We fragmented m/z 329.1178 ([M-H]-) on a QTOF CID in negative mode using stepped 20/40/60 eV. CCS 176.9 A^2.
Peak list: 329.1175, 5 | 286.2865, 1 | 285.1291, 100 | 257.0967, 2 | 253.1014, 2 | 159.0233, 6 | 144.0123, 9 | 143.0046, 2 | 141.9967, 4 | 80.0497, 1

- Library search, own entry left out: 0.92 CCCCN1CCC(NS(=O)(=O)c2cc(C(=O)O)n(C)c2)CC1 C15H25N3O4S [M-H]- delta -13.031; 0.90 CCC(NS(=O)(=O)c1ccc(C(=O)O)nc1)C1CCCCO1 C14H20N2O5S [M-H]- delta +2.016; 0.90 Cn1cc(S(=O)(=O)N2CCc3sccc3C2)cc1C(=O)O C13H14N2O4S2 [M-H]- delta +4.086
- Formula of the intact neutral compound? C14H22N2O5S
- What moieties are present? carboxylic acid; methoxy; sulfonamide
- Best-matching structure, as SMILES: COCC1(CCNS(=O)(=O)c2cc(C(=O)O)n(C)c2)CCC1
- Can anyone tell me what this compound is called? 4-({2-[1-(methoxymethyl)cyclobutyl]ethyl}sulfamoyl)-1-methyl-1H-pyrrole-2-carboxylic acid
